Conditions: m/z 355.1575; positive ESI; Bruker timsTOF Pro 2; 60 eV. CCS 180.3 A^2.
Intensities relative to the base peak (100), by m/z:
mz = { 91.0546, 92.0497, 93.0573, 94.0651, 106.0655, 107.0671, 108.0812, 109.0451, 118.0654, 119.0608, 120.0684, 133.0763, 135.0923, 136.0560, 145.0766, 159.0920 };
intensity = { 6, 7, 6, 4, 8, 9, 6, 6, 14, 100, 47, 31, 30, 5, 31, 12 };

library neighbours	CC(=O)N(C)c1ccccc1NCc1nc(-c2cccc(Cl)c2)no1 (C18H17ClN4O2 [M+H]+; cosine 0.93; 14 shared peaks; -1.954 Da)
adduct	[M+H]+
candidate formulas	C10H22N6O8 (+0.9 ppm), C19H19FN4O2 (+2.9 ppm), C19H27FOS2 (+4.2 ppm), C17H29Cl2FO2 (-7.5 ppm); 66 CHNOPSFCl formulas within 10 ppm
formula	C19H19FN4O2
diagnostic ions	109.0451 = fluorobenzyl
smiles	CC(=O)N(C)c1ccccc1NCc1nc(-c2ccc(F)c(C)c2)no1
